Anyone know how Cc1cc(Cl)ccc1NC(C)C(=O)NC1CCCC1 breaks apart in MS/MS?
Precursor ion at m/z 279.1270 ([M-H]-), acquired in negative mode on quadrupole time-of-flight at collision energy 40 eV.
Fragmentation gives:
strong (30-100%): 166.041
medium (5-30%): 140.026,82.067,150.012,164.024
CCS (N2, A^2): 171.1
